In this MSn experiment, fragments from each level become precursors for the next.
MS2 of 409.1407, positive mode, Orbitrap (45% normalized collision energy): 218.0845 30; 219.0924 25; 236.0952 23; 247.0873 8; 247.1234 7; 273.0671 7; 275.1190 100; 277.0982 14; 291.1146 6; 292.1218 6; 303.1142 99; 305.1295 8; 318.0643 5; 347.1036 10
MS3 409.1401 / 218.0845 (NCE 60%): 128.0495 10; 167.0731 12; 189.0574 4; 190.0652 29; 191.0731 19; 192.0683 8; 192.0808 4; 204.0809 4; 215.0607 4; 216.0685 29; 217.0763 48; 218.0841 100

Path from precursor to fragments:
C22H21N2O6+, minus C7H11O6 gives C15H10N2+
ADDUCT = [M+H]+
FORMULA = C22H20N2O6
SMILES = CCC1(O)C(=O)OCc2c1cc1n(c2=O)C(OCCO)c2cc3ccccc3nc2-1
